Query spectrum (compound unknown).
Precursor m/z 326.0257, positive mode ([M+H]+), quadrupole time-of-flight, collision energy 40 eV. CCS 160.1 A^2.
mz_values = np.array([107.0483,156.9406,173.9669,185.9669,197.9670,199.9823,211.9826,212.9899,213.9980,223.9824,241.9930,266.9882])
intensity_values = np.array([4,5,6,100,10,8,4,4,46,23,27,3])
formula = C11H12BrN5O2
smiles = Cc1nc(C2CN(c3ncc(Br)cn3)CCO2)no1
name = 4-(5-bromopyrimidin-2-yl)-2-(5-methyl-1,2,4-oxadiazol-3-yl)morpholine
